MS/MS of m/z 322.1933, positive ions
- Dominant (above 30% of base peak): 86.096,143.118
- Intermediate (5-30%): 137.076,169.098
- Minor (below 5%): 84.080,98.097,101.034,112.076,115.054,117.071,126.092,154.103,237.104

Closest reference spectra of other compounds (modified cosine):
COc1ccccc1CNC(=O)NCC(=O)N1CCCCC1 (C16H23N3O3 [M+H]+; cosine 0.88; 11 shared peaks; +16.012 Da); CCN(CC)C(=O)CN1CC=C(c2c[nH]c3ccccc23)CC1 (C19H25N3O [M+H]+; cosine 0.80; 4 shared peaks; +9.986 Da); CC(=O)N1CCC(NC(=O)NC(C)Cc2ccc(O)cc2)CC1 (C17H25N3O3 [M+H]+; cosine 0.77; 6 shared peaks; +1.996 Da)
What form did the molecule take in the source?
[M+H]+
Give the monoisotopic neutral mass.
321.1853
Formulas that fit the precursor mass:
C17H24FN3O2 (+2.4 ppm), C16H29ClFNO2 (-3.3 ppm), C12H27N5O3S (+8.0 ppm); 17 CHNOPSFCl formulas within 10 ppm
Q: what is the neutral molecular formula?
C17H24FN3O2
Proposed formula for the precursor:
C17H25FN3O2+
Annotation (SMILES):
Cc1cc(F)ccc1CCNC(=O)NCC(=O)N1CCCCC1
Instrument:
Bruker timsTOF Pro 2
CE:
stepped 20/40/60 eV
CCS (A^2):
169.6
